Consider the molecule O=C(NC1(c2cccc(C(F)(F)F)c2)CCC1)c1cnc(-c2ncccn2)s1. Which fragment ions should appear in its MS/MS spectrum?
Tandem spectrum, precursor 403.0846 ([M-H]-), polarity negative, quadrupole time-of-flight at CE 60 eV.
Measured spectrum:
tall (>30%): 145.026 [C7H4F3-]; 162.010; 162.014
short (<5%): 159.040
